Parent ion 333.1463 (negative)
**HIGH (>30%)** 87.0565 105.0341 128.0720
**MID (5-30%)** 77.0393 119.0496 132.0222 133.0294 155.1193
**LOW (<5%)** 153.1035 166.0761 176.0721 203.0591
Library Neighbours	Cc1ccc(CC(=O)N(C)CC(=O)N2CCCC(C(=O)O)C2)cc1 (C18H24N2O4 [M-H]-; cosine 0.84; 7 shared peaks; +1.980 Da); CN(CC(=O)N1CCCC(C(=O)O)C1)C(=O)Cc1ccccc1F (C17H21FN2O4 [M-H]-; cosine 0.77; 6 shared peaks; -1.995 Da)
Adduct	[M-H]-
Neutral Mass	334.1529
Candidate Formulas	C17H28ClFOS (+0.7 ppm), C10H19F5N6O (-1.4 ppm), C17H22N2O5 (+2.1 ppm), C10H20ClFN10 (-2.8 ppm), C15H27O6P (-2.8 ppm); 48 CHNOPSFCl formulas within 10 ppm
Formula	C17H22N2O5
Groups	carboxylic acid; amide; phenol; benzene ring; piperidine
Smiles	CN(CC(=O)N1CCCC(C(=O)O)C1)C(=O)Cc1ccc(O)cc1
Instrument	Bruker timsTOF Pro 2
Collision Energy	60 eV
Ccs	173.5
